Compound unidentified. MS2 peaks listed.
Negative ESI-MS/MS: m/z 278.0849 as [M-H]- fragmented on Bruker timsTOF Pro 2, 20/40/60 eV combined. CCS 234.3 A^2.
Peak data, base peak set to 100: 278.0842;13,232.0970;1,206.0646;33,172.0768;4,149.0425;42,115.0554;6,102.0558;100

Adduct [M-H]- -> M = 278.0849 + 1.0073 = 279.0922 Da
Of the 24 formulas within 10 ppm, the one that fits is C14H17NO3S (-2.6 ppm, RDBE 7).
So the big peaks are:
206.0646 C11H12NOS-, loss of C3H4O2
172.0768 C11H10NO-, loss of C3H6O2S
149.0425 C9H9S-, loss of C5H7NO3
115.0554 C9H7-, loss of C5H9NO3S
102.0558 C4H8NO2-, loss of C10H8OS
The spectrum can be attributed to 3-[1-(3,4-dihydro-1H-2-benzothiopyran-1-yl)-N-methylformamido]propanoic acid, C14H17NO3S, CN(CCC(=O)O)C(=O)C1SCCc2ccccc21.
